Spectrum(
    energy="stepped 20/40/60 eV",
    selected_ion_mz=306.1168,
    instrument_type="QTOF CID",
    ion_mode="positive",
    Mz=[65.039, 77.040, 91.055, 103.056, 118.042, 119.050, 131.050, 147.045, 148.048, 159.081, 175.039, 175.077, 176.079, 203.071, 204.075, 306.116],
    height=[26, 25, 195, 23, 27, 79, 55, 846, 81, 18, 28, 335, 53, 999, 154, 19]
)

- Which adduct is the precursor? [M+H]+
- Best-fit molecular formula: C16H19NO3S
- Peak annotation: 203.071 C12H11O3+; 175.077 C11H11O2+; 147.045 C9H7O2+; 131.050 C9H7O+; 119.050 C8H7O+; 91.055 C7H7+
- Seeing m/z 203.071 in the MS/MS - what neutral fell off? C4H9NS
- Which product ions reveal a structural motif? 91.055 = benzyl/tropylium, 77.040 = phenyl
- Predicted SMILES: CCOc1ccc2c(c1)C=C(C(=O)N1CCSCC1)CO2
